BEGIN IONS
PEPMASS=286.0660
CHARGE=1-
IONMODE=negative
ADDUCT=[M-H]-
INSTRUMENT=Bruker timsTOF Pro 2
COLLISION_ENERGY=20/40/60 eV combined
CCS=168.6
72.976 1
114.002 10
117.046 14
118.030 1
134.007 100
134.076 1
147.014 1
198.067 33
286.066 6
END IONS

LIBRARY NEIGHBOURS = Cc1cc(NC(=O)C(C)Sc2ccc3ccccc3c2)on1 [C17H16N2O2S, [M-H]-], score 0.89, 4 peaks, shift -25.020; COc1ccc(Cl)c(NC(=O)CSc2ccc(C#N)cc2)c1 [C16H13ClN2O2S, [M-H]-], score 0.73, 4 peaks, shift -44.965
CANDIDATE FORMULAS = C8H12F3N3O5 (+1.3 ppm), C14H13N3O2S (+1.5 ppm), C10H19ClFNO3S (-8.9 ppm), C8H18ClN3O4S (+9.1 ppm); 41 CHNOPSFCl formulas within 10 ppm
FORMULA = C14H13N3O2S
FRAGMENTS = 134.007 C7H4NS-
SMILES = Cc1cc(NC(=O)C(C)Sc2ccc(C#N)cc2)on1
NAME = 2-[(4-cyanophenyl)sulfanyl]-N-(3-methyl-1,2-oxazol-5-yl)propanamide
